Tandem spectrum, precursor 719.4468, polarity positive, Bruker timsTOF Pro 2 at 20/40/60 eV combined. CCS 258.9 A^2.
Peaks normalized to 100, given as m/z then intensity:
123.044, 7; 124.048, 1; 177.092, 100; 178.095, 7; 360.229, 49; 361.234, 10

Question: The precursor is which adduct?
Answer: [2M+H]+
Question: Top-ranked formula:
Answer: C20H29N3O3
Question: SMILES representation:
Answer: CC(C)N1C(=O)NC2CN(Cc3ccc4c(c3)OCCCCO4)CCC21
